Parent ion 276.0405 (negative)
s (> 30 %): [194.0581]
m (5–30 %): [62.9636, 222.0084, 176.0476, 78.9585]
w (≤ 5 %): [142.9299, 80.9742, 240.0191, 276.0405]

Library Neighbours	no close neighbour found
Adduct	[M-H]-
Formula	C6H17NO7P2
Diagnostic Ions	78.9585 = metaphosphate
Class	Organic phosphonic acids and derivatives / Bisphosphonates
Name	Neridronic acid
Smiles	NCCCCCC(O)(P(=O)(O)O)P(=O)(O)O
Instrument	Orbitrap ID-X
Collision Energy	NCE 30%
